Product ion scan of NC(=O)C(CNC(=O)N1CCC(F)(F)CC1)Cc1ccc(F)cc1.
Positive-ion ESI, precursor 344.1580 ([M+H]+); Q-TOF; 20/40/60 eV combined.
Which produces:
intense at m/z 148.058, 327.132.
moderate at m/z 109.046, 122.078, 135.061, 163.056, 177.084, 223.088.
